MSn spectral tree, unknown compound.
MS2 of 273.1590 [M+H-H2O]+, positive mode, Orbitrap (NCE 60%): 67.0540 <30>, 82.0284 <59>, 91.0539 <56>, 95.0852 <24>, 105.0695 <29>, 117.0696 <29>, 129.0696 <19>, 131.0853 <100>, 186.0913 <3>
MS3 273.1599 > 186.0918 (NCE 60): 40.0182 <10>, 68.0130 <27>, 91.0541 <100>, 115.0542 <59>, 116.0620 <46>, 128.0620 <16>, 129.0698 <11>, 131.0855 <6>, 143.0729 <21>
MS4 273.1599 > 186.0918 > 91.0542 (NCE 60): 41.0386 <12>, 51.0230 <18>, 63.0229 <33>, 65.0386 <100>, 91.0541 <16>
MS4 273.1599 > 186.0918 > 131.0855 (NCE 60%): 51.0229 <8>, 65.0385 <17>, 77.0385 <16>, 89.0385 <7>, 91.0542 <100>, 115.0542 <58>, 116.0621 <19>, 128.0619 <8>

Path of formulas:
C16H21N2O2+ -(C4H9NO)-> C12H12NO+ -(C5H5NO)-> C7H7+
C16H21N2O2+ -(C4H9NO)-> C12H12NO+ -(C2HNO)-> C10H11+
Q: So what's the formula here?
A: C16H22N2O3
Q: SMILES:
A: CC(=CC=CC=CCc1cnco1)C(O)C(C)(C)C(N)=O
Q: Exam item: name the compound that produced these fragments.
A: Phthoxazolin
